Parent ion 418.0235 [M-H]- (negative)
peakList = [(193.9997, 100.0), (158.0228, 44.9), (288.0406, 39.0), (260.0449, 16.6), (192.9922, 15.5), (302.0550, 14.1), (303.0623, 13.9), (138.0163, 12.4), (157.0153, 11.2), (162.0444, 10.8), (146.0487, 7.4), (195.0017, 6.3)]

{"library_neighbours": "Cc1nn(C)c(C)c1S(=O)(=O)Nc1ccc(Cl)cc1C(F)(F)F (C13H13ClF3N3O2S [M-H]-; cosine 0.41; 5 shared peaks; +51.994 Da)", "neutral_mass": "419.0318", "formula": "C16H13ClF3N3O3S", "fragments": "193.9997 C7H4ClF3N-; 158.0228 C7H3F3N-; 138.0163 C7H2F2N-", "smiles": "Clc1ccc(C(F)(F)F)cc1NS(=O)(=O)c1ccc2c(c1)n(C)c(=O)n2C", "instrument": "Bruker timsTOF Pro 2", "collision_energy": "60 eV", "ccs": "188.2"}
